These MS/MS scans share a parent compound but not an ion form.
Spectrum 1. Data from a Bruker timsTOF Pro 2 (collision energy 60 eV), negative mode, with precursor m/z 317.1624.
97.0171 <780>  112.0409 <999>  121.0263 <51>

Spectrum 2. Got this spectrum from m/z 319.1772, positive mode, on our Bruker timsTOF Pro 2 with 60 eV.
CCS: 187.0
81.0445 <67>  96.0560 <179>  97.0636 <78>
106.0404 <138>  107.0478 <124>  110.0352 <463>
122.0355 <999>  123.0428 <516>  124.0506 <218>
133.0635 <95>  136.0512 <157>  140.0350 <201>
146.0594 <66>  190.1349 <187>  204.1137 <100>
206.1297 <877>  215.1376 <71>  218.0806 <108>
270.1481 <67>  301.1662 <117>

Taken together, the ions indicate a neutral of 318.1697 from 317.1624 as [M-H]-, 318.1699 from 319.1772 as [M+H]+.
Formula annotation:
C16H22N4O3
Peak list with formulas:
from the [M-H]- precursor, 121.0263 C5H3N3O-; 112.0409 C5H6NO2-
Identify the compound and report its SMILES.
COCc1cc(C(=O)Nc2cc(CC3CCCCC3)n[nH]2)no1
